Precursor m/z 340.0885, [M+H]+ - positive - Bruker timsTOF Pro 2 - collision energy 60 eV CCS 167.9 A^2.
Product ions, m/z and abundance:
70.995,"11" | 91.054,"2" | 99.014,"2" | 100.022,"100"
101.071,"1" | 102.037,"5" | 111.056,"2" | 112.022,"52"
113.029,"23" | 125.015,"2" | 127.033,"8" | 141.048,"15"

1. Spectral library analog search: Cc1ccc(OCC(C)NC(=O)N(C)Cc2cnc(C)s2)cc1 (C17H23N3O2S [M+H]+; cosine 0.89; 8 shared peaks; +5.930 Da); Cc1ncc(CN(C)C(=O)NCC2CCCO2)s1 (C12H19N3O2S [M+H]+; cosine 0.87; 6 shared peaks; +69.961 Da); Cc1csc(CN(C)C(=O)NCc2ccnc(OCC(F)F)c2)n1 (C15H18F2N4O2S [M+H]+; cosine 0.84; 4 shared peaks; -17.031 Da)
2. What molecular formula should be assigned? C15H18ClN3O2S
3. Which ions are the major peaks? 141.048 C6H9N2S+; 127.033 C5H7N2S+; 113.029 C5H7NS+; 112.022 C5H6NS+; 100.022 C4H6NS+
4. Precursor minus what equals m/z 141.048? C9H10ClNO2
5. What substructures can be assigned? urea, benzene ring, thiazole, aryl chloride
6. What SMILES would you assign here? Cc1ncc(CN(C)C(=O)NCCOc2ccc(Cl)cc2)s1
